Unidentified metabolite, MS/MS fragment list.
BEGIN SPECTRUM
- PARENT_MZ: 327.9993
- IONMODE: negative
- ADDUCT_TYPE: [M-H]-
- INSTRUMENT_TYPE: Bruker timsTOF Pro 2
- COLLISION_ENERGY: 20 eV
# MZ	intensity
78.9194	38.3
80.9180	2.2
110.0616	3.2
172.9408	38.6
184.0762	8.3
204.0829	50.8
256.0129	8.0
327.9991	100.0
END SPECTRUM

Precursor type [M-H]-; M(neutral) = 327.9993 + 1.0073 = 329.0066 Da.
Allowing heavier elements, C13H13BrFNO3 fits at +0.9 ppm (RDBE 7).
Candidate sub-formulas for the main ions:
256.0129 C11H12BrFN-, loss of C2O3
204.0829 C12H11FNO-, loss of CHBrO2
184.0762 C12H10NO-, loss of CH2BrFO2
172.9408 C6H3BrF-, loss of C7H9NO3
78.9194 Br-, loss of C13H12FNO3; bromide
Matched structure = 1-(4-bromo-3-fluorobenzoyl)piperidine-2-carboxylic acid, C13H13BrFNO3, O=C(O)C1CCCCN1C(=O)c1ccc(Br)c(F)c1
